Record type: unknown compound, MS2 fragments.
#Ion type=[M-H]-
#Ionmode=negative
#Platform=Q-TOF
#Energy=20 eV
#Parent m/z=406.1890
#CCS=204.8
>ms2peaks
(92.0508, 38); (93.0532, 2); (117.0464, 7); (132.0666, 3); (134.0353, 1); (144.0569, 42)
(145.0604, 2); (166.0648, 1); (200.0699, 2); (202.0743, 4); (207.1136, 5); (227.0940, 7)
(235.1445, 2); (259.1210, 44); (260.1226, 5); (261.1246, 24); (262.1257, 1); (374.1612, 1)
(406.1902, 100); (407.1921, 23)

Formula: C22H25N5O3
Smiles: N(C(=O)CN(CCOC)C(=O)c1cnn(-c2ccccc2)n1)c1cccc(C)c1C
